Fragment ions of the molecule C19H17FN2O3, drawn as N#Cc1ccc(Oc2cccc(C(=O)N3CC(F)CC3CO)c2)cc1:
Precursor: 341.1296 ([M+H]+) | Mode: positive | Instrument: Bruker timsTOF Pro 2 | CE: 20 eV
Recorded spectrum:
82.0652	2% [C5H8N+]
102.0721	68% [C5H9FN+]
222.0555	100% [C14H8NO2+]
323.1192	9% [C19H16FN2O2+]
341.1301	48% [C19H18FN2O3+]
